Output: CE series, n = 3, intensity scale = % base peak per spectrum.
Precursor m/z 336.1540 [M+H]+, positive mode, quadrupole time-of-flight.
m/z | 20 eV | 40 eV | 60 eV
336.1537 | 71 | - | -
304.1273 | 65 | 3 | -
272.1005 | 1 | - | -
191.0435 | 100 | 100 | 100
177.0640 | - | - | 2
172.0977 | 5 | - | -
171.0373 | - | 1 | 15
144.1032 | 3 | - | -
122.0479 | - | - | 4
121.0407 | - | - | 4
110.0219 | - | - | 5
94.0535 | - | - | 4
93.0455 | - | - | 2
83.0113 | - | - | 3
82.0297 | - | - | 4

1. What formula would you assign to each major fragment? 304.1273 C13H17F3N3O2+; 191.0435 C7H6F3N2O+
2. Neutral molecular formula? C14H20F3N3O3
3. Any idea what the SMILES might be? COCC1CC(OC)CN1C(=O)c1cn(CC(F)(F)F)nc1C
